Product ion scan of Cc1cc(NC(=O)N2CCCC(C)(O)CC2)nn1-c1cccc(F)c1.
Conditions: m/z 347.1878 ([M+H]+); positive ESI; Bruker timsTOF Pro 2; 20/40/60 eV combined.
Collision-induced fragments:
intense (over 30%):
218.0730 [C11H9FN3O+], 329.1781 [C18H22FN4O+], 347.1889 [C18H24FN4O2+]
moderate (5 to 30%):
83.0862 [C6H11+], 95.0862 [C7H11+], 112.1126 [C7H14N+], 135.0483, 148.0558, 149.0533, 156.1024 [C8H14NO2+], 192.0938 [C10H11FN3+], 235.0994 [C11H12FN4O+]
